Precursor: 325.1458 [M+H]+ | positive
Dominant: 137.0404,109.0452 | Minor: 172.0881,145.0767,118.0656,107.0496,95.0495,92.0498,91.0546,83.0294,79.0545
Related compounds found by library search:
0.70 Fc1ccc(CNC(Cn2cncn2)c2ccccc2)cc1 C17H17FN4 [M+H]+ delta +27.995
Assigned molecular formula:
C18H17FN4O
Annotation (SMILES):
C(CNC(=O)c1cccc(C)c1F)c1cnn(-c2ccccc2)n1
MS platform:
Orbitrap ID-X
Which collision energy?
NCE 60%
